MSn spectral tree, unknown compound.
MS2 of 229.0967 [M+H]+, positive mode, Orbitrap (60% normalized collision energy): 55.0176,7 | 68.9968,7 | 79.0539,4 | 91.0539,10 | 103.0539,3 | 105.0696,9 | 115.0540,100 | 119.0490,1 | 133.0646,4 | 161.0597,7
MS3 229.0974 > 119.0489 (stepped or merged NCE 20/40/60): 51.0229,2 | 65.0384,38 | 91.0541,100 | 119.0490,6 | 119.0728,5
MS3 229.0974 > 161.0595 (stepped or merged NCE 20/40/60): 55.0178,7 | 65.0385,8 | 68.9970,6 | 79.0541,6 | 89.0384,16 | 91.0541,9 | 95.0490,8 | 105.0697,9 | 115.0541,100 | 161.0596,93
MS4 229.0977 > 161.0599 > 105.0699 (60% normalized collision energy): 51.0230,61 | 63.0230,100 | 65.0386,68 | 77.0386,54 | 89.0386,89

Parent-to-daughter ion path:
C13H13N2O2+ -(C5H6N2O)-> C8H7O+
C13H13N2O2+ -(C3H4N2)-> C10H9O2+ -(C2O2)-> C8H9+
1. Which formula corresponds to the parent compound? C13H12N2O2
2. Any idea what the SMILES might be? O=C(O)C=Cc1ccc(Cn2ccnc2)cc1
3. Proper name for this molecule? ozagrel
